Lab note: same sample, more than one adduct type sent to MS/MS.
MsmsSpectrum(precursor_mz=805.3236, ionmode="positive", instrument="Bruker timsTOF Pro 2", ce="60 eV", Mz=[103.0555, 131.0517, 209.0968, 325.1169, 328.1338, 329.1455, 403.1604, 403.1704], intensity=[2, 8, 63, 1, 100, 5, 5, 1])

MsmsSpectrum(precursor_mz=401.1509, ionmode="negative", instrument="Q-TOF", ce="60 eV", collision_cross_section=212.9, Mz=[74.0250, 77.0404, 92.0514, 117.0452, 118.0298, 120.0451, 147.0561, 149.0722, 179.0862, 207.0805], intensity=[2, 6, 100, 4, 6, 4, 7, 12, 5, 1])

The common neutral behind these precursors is 402.1582 from 805.3236 as [2M+H]+; 402.1582 from 401.1509 as [M-H]-.
What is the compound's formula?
C24H22N2O4
Note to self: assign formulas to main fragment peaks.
from the [M-H]- precursor, 149.0722 C8H9N2O-; 147.0561 C8H7N2O-; 118.0298 C7H4NO-; 92.0514 C6H6N-; 77.0404 C6H5-
Top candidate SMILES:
O=C(O)CNC(=O)c1ccc(NC(=O)c2ccccc2CCc2ccccc2)cc1
